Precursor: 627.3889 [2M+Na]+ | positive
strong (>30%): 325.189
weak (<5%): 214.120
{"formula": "C18H26N2O2", "smiles": "CC(NC(=O)N(CCc1ccccc1)C1CCOC1)C1CC1", "name": "3-(1-cyclopropylethyl)-1-(oxolan-3-yl)-1-(2-phenylethyl)urea", "instrument": "Bruker timsTOF Pro 2", "collision_energy": "40 eV", "ccs": "250.9"}
